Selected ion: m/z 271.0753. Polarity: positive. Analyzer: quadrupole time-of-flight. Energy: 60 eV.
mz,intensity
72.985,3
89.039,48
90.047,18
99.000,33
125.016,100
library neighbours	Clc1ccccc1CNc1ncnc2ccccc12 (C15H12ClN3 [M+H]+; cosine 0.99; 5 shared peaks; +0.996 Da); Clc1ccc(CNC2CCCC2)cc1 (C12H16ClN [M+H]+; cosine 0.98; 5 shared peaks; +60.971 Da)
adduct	[M+H]+
candidate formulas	C8H15FN2O5S (-2.0 ppm), C14H11ClN4 (+3.0 ppm), C14H13F3S (-3.6 ppm), C10H17F2O2PS (+9.4 ppm); 38 CHNOPSFCl formulas within 10 ppm
formula	C14H11ClN4
fragments	125.016 C7H6Cl+; 90.047 C7H6+; 89.039 C7H5+
diagnostic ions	125.016 = chlorobenzyl
smiles	Clc1cccc(CNc2ccc3nccnc3n2)c1
